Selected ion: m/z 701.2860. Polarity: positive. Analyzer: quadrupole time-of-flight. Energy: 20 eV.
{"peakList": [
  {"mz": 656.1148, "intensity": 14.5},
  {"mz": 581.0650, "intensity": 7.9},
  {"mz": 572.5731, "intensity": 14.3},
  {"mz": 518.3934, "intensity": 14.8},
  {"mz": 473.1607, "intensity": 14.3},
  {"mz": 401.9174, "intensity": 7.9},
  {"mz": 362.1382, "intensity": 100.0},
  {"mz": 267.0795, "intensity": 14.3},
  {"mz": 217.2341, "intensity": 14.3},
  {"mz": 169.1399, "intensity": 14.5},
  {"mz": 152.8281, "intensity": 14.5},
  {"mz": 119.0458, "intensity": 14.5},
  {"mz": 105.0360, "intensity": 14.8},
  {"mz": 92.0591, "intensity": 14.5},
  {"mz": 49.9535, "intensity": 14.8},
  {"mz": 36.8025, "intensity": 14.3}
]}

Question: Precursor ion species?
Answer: [2M+Na]+
Question: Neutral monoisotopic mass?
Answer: 339.1482
Question: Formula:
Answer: C17H22FNO5
Question: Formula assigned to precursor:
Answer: C34H44F2N2NaO10+
Question: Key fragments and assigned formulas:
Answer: 267.0795 C15H13FNaO2+
Question: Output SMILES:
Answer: COCc1cc(C(=O)N(CCC(=O)O)CC2CCCO2)ccc1F
